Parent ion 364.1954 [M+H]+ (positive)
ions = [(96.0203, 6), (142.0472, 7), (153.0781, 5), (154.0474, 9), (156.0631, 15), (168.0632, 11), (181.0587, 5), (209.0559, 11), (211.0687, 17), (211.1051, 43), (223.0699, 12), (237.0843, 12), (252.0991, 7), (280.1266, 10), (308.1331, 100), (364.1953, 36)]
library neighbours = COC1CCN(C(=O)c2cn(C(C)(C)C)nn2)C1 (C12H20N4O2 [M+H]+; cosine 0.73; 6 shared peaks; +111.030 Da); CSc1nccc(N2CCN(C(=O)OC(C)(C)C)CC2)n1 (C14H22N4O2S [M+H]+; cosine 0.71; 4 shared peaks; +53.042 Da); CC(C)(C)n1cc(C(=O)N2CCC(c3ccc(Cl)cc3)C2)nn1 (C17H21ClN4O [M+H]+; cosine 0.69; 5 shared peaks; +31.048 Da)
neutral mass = 363.1871
formula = C18H23F2N5O
smiles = C(=O)(c1cn(C(C)(C)C)nn1)N1CCCN(c2ccc(F)c(F)c2)CC1
instrument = Bruker timsTOF Pro 2
collision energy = stepped 20/40/60 eV
ccs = 185.0
